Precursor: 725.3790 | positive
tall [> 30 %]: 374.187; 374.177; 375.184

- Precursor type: [2M+Na]+
- Molecular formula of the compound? C21H25N3O2
- Which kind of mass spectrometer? Bruker timsTOF Pro 2
- Energy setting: 60 eV
- CCS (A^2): 263.6
